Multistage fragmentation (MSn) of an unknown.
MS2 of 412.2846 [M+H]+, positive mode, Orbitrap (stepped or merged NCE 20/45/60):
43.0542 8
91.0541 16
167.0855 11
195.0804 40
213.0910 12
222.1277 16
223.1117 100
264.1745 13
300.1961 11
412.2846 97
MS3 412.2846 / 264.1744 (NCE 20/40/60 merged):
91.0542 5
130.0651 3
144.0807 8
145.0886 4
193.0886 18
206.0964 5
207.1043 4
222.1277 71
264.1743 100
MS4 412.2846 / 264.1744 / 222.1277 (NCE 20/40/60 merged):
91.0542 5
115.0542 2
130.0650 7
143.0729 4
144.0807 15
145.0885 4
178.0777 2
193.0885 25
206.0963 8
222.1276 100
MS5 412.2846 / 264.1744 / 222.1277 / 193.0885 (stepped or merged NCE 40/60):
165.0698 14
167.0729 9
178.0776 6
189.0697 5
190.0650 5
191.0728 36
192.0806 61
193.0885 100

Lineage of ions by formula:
C26H38NO3+, minus C7H16O3 gives C19H22N+, minus C3H6 gives C16H16N+, minus C2H5 gives C14H11N+
FORMULA	C26H37NO3
SMILES	CC(C)C(=O)Oc1ccc(CO)cc1C(CCN(C(C)C)C(C)C)c1ccccc1
NAME	Fesoterodine
